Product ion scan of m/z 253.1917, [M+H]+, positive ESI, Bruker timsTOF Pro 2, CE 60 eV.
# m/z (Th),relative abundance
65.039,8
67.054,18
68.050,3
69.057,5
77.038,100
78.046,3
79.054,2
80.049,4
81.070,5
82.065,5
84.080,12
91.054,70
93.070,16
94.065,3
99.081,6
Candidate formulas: C7H24N8S (-0.2 ppm), C11H25FN2O3 (-2.0 ppm), C14H24N2O2 (+2.6 ppm), C9H25ClN6 (+6.0 ppm), C7H21FN8O (+8.7 ppm). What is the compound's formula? C14H24N2O2. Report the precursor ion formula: C14H25N2O2+. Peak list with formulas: 91.054 C7H7+, 77.038 C6H5+, 67.054 C5H7+. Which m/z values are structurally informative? 84.080 = tetrahydropyridinium (piperidine type). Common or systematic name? N-{8-azabicyclo[3.2.1]octan-3-yl}-3,5-dimethyloxolane-2-carboxamide. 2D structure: CC1CC(C)C(C(=O)NC2CC3CCC(C2)N3)O1.
